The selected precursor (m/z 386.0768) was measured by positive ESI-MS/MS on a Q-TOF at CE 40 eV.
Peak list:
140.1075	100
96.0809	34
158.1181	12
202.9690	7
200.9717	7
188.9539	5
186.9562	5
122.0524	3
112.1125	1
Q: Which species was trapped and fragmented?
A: [M+H]+
Q: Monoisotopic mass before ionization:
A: 385.0689
Q: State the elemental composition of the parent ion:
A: C17H22BrFNO3+
Q: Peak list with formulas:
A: 200.9717 C8H7BrF+, 186.9562 C7H5BrF+, 158.1181 C8H16NO2+, 140.1075 C8H14NO+, 122.0524 C8H7F+, 96.0809 C6H10N+
Q: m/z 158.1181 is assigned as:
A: C8H16NO2+
Q: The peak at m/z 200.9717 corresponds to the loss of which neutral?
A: C9H15NO3
Q: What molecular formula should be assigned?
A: C17H21BrFNO3
Q: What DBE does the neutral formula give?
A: 7
Q: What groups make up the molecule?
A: carboxylic acid; amide; benzene ring; piperidine; aryl fluoride; aryl bromide
Q: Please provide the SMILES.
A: O=C(O)CCC1CCCN(C(=O)CCc2ccc(Br)cc2F)C1
Q: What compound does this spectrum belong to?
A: 3-{1-[3-(4-bromo-2-fluorophenyl)propanoyl]piperidin-3-yl}propanoic acid
